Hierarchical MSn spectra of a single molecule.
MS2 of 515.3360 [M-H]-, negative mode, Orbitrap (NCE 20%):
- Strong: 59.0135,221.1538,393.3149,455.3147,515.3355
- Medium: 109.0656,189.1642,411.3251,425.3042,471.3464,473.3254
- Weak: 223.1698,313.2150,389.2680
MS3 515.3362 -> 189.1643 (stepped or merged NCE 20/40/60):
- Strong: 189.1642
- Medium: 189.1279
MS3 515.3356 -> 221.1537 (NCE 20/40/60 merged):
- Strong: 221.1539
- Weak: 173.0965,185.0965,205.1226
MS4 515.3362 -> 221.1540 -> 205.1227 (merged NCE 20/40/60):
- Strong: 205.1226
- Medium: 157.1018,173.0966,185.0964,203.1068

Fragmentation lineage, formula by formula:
C31H47O6- -(C17H26O6)-> C14H21-
C31H47O6- -(C17H26O4)-> C14H21O2- -(CH4)-> C13H17O2-
Composition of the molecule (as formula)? C31H48O6
SMILES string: CC(=O)OC1CC2(C)C(CC(O)C3C4(C)CCC(O)C(C)C4CCC32C)C1=C(CCC=C(C)C)C(=O)O
Assigned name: fusidic acid
Organisms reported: Escherichia coli
